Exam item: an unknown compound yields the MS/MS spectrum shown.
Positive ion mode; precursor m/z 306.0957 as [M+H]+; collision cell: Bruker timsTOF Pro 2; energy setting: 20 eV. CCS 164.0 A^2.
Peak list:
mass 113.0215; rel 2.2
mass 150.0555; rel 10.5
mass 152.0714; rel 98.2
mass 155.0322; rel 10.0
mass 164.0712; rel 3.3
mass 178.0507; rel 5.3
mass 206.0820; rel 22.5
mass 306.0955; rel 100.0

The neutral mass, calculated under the [M+H]+ assumption, is 306.0957 - 1.0073 = 305.0884 Da.
Against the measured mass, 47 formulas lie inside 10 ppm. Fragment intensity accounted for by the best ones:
C13H14F3NO4 +3.1 ppm, 100%
C11H11N7O4 +3.8 ppm, 100%
C15H15NO6 -5.0 ppm, 100%
C13H14F3NO4 and C11H11N7O4 explain the fragments about equally well. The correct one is C13H14F3NO4 (+3.1 ppm, RDBE 6).
Fragment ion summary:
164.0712 C9H10NO2+, loss of C4H5F3O2
155.0322 C5H6F3O2+, loss of C8H9NO2
150.0555 C8H8NO2+, loss of C5H7F3O2
Formula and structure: C13H14F3NO4; O=C(CCOCC(F)(F)F)Nc1ccc2c(c1)OCCO2
